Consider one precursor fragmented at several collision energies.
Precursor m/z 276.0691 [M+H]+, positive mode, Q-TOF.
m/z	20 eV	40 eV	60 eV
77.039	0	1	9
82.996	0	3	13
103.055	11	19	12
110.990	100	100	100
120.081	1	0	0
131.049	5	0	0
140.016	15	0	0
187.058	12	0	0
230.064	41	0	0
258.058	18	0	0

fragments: 258.058 C14H12NO2S+; 230.064 C13H12NOS+; 140.016 C6H6NOS+; 110.990 C5H3OS+; 103.055 C8H7+; 82.996 C4H3S+
formula: C14H13NO3S
smiles: O=C(O)C(CNC(=O)c1cccs1)c1ccccc1
